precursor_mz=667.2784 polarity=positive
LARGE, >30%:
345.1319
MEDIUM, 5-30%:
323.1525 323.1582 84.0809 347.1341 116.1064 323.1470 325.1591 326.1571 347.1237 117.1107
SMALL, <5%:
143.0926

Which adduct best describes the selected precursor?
[2M+Na]+
Anyone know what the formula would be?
C17H23ClN2O2
Formula, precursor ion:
C34H46Cl2N4NaO4+
Top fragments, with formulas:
116.1064 C6H14NO+; 84.0809 C5H10N+
Assigned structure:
COC1CCN(C(=O)NC2CC(c3cccc(Cl)c3)C2)CC1
Instrument:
Bruker timsTOF Pro 2
Which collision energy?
20/40/60 eV combined
Collision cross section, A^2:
259.6
